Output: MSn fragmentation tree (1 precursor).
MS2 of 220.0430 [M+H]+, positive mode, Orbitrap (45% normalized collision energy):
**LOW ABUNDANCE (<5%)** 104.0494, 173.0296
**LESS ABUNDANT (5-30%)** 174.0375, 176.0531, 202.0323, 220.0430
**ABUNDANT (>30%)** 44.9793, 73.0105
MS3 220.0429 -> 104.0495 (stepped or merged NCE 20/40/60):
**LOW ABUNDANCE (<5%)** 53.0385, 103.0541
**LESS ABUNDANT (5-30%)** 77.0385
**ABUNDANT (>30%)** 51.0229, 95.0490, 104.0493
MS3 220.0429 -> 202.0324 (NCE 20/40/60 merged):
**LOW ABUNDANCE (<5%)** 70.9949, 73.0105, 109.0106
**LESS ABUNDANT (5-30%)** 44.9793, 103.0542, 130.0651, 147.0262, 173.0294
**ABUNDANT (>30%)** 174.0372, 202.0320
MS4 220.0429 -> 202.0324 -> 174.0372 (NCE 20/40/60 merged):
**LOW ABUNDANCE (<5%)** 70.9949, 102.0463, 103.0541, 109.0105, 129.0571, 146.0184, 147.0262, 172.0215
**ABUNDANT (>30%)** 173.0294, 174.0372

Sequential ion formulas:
C11H10NO2S+ -(H2O)-> C11H8NOS+ -(CO)-> C10H8NS+
1. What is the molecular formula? C11H9NO2S
2. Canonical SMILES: Cc1cnc(-c2cccc(C(=O)O)c2)s1
